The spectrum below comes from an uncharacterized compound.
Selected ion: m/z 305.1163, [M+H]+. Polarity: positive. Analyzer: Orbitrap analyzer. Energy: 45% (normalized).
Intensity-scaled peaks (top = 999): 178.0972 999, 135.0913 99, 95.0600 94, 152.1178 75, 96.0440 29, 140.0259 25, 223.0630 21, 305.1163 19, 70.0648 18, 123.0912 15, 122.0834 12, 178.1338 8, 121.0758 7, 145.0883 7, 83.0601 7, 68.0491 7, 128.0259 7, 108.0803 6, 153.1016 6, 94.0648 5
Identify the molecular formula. C15H17ClN4O. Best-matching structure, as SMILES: Cc1cnn(CC2CN(C(=O)Nc3ccccc3Cl)C2)c1. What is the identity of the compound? N-(2-chlorophenyl)-3-[(4-methyl-1H-pyrazol-1-yl)methyl]azetidine-1-carboxamide.
